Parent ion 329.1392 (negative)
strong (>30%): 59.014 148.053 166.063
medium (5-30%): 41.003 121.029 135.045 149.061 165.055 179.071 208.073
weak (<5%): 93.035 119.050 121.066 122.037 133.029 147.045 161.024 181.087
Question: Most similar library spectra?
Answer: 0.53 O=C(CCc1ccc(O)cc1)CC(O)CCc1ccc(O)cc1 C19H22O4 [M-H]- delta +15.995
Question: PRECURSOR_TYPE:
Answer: [M-H]-
Question: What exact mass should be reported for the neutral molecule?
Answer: 330.1467
Question: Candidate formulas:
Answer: C17H24F2O2S (-0.1 ppm), C19H22O5 (-0.7 ppm), C11H24ClFN4O4 (-1.6 ppm); 27 CHNOPSFCl formulas within 5 ppm
Question: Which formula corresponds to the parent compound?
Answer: C19H22O5
Question: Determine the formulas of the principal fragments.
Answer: 208.073 C11H12O4-, 166.063 C9H10O3-, 165.055 C9H9O3-, 149.061 C9H9O2-, 148.053 C9H8O2-, 135.045 C8H7O2-, 121.029 C7H5O2-, 59.014 C2H3O2-
Question: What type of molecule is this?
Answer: Benzenoids > Phenols > Methoxyphenols
Question: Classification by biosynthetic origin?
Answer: Shikimates and Phenylpropanoids / Diarylheptanoids / Linear diarylheptanoids
Question: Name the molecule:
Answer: 3-(4-hydroxy-3-methoxyphenyl)propyl 3-(4-hydroxyphenyl)propanoate
Question: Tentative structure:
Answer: COc1cc(CCCOC(=O)CCc2ccc(O)cc2)ccc1O
Question: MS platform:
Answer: Orbitrap ID-X
Question: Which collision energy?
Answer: NCE 60
